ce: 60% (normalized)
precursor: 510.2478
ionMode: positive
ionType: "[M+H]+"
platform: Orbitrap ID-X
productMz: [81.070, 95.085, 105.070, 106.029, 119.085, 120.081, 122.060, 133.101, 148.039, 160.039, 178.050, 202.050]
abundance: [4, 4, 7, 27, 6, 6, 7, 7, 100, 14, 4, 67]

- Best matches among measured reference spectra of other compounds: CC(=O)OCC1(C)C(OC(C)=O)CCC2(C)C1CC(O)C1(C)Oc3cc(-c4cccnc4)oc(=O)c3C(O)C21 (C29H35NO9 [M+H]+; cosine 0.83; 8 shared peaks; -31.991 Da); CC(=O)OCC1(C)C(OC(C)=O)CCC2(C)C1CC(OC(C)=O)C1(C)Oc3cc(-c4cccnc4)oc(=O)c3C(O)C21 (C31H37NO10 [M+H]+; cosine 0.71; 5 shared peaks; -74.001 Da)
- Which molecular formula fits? C29H35NO7
- What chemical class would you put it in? Lipids and lipid-like molecules / Steroids and steroid derivatives
- What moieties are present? ester, pyridine
- Deduced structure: CC(=O)OCC1(C)C(OC(C)=O)CCC2(C)C3Cc4c(cc(-c5cccnc5)oc4=O)OC3(C)CCC12
- Identity: Pyripyropene O
- Source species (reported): Aspergillus fumigatus
